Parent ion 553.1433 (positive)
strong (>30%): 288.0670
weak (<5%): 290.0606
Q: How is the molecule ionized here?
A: [2M+Na]+
Q: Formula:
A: C13H15NO3S
Q: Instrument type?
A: Bruker timsTOF Pro 2
Q: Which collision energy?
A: 20/40/60 eV combined
Q: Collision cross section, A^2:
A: 229.5
